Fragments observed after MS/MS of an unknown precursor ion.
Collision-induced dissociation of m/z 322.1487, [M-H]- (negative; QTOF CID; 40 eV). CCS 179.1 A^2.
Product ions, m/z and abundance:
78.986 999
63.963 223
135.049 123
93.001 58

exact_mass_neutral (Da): 323.1555
Best-matching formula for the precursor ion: C17H24NO3S-
For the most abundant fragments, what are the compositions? 135.049 C5H11O2S-, 93.001 C2H5O2S-, 78.986 CH3O2S-, 63.963 O2S-
Determine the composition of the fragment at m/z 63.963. O2S-
Loss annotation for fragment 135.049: C12H13NO
Anyone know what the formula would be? C17H25NO3S
Sum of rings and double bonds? 6
Please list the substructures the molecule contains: amide, benzene ring
Connectivity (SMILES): CC(C)CS(=O)(=O)CC(=O)NC1CCCCc2ccccc21
